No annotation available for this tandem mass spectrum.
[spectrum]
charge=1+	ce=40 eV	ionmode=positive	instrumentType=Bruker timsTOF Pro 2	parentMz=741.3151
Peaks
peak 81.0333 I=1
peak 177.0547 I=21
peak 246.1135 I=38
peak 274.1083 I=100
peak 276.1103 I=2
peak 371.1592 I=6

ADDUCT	[2M+H]+
FORMULA	C20H22N2O5
SMILES	C1(C(=O)NCc2ccco2)CCCN1C(=O)c1ccc2c(c1)OCCCO2
